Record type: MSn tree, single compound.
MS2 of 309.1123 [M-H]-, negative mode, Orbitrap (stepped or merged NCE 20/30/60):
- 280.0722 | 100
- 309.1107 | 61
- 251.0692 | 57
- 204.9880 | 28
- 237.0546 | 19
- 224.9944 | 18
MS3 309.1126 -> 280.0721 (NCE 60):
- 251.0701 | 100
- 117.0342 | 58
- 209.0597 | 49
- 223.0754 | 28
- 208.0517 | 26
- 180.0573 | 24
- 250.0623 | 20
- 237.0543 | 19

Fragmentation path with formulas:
C19H17O4- -(C2H5)-> C17H12O4-
Q: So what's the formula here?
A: C19H18O4
Q: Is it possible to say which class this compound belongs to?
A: Cycloheptafurans
Q: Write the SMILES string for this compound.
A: CCOc1cc(-c2ccc(O)cc2)cc(=O)c2c(C)oc(C)c12
